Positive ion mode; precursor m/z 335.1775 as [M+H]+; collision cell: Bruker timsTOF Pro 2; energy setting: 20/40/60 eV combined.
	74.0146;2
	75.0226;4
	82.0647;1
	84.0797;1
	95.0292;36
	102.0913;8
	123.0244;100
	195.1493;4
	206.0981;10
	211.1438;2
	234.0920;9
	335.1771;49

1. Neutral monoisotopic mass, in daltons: 334.1693
2. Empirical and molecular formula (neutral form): C18H23FN2O3
3. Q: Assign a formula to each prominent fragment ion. 234.0920 C13H13FNO2+, 206.0981 C12H13FNO+, 195.1493 C11H19N2O+, 123.0244 C7H4FO+, 102.0913 C5H12NO+, 95.0292 C6H4F+, 75.0226 C6H3+
4. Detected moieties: amide, benzene ring, piperidine, morpholine, aryl fluoride
5. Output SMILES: CC1CN(C(=O)C2CCN(C(=O)c3ccc(F)cc3)CC2)CCO1
6. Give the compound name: 4-[1-(4-fluorobenzoyl)piperidine-4-carbonyl]-2-methylmorpholine
